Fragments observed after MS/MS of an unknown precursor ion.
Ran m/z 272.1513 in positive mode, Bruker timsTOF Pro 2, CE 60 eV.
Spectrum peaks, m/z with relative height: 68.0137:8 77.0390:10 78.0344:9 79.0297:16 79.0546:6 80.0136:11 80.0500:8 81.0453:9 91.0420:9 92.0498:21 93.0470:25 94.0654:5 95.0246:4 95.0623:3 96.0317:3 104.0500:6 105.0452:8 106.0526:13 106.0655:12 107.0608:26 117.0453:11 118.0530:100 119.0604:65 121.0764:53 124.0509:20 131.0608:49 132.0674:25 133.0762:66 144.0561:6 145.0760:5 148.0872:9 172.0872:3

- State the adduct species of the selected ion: [M+H]+
- Exact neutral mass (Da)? 271.1433
- Assign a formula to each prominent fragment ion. 133.0762 C8H9N2+, 131.0608 C8H7N2+, 121.0764 C7H9N2+, 119.0604 C7H7N2+, 118.0530 C7H6N2+
- m/z 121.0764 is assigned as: C7H9N2+
- Neutral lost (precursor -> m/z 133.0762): C6H9N3O
- What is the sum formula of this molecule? C14H17N5O
- Double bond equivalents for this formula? 9
- Which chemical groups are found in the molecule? pyrrolidine, pyrimidine
- Candidate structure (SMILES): CCOc1cc(N2CCC(c3cnccn3)C2)ncn1
